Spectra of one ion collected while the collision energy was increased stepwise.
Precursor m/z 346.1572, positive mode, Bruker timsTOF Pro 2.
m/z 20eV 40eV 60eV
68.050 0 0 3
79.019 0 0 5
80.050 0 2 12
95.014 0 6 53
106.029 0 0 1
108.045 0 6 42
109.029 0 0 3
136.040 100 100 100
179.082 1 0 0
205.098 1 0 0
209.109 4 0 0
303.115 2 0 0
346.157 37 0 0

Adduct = [M+H]+
Fragments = 136.040 C7H6NO2+
Formula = C18H20FN3O3
Name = 5-[4-(4-fluoro-2-methoxyphenyl)piperazine-1-carbonyl]-1-methyl-1,2-dihydropyridin-2-one
Smiles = COc1cc(F)ccc1N1CCN(C(=O)c2ccc(=O)n(C)c2)CC1
